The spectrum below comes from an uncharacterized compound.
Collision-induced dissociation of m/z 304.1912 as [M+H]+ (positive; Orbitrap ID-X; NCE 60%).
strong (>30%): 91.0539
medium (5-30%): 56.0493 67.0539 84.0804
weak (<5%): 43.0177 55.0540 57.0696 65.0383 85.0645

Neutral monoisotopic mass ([M+H]+): 304.1912 - 1.0073 = 303.1839 Da
Exam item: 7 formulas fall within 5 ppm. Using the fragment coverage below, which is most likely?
C11H25N7OS -0.7 ppm, 100%
C18H25NO3 +1.6 ppm, 100%
C15H26FNO4 -2.2 ppm, 30%
C16H27F2NS +2.3 ppm, 96%
C12H26N5O2P +5.0 ppm, 100%
Equal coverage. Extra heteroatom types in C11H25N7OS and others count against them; C18H25NO3 stands (+1.6 ppm, RDBE 7).
MS2 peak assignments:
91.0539 C7H7+, loss of C11H19NO3; benzyl/tropylium
85.0645 C5H9O+, loss of C13H17NO2
84.0804 C5H10N+, loss of C13H16O3; tetrahydropyridinium (piperidine type)
67.0539 C5H7+, loss of C13H19NO3
65.0383 C5H5+, loss of C13H21NO3
57.0696 C4H9+, loss of C14H17NO3; butyl cation
56.0493 C3H6N+, loss of C15H20O3
55.0540 C4H7+, loss of C14H19NO3
These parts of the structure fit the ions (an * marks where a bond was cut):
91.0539 *Cc1ccccc1
85.0645 *C1CCCOC1
84.0804 *C1CCN(*)CC1
The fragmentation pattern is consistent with O=C(C1CCCOC1)N1CCC(OCc2ccccc2)CC1, formula C18H25NO3.
